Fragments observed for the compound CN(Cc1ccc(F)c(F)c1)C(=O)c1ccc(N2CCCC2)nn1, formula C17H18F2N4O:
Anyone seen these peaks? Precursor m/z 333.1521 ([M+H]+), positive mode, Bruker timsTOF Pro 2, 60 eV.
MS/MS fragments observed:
127.0358 100
120.0812 13
101.0203 10
77.0387 8
107.0296 6
78.0338 5
91.0546 5
148.0768 4
CCS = 180.9
